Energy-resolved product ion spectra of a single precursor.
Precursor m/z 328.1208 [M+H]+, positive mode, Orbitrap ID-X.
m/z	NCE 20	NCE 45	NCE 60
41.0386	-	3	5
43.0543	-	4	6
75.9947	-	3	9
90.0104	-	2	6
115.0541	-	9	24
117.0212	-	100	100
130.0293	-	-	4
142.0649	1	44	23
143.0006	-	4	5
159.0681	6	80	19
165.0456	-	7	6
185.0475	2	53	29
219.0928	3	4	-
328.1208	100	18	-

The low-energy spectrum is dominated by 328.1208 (C18H19ClN3O+), the high-energy spectrum by 117.0212 (C4H6ClN2+).
1. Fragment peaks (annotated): 185.0475 C8H10ClN2O+; 159.0681 C7H12ClN2+; 142.0649 C10H8N+; 117.0212 C4H6ClN2+
2. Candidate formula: C18H18ClN3O
3. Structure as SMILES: CCCc1nn(C)c(C(=O)Nc2ccc3ccccc3c2)c1Cl
